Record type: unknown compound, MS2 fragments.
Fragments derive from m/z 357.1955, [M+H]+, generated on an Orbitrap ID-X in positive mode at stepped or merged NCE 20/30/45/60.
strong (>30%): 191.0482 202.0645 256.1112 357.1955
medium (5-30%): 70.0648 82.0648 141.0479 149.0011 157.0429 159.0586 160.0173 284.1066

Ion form [M+H]+; neutral M computed as 357.1955 - 1.0073 = 356.1882.
Only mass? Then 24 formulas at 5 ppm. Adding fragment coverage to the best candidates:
C16H28N4O3S 0.0 ppm, 100%
C14H30FN2O5P +1.6 ppm, 100%
C24H24N2O -1.8 ppm, 81%
Result: C16H28N4O3S (0.0 ppm, RDBE 5). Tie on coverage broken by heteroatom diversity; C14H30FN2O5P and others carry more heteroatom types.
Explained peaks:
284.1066 C12H18N3O3S+, loss of C4H11N
256.1112 C11H18N3O2S+, loss of C5H11NO
202.0645 C7H12N3O2S+, loss of C9H17NO
191.0482 C6H11N2O3S+, loss of C10H18N2
160.0173 C4H6N3O2S+, loss of C12H23NO
157.0429 C6H9N2OS+, loss of C10H20N2O2
82.0648 C5H8N+, loss of C11H21N3O3S
Annotation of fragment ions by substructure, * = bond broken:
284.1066 *C(=O)C1CCN(S(=O)(=O)c2cn(C(C)C)cn2)CC1
256.1112 *C1CCN(S(=O)(=O)c2cn(C(C)C)cn2)CC1
191.0482 *NC(=O)C1CCN(S(*)(=O)=O)CC1
82.0648 *C1CCN(*)CC1
Molecule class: Piperidinecarboxylic acids and derivatives
Everything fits N-(BUTAN-2-YL)-1-{[1-(PROPAN-2-YL)-1H-IMIDAZOL-4-YL]SULFONYL}PIPERIDINE-4-CARBOXAMIDE, C16H28N4O3S, SMILES CCC(C)NC(=O)C1CCN(S(=O)(=O)c2cn(C(C)C)cn2)CC1.
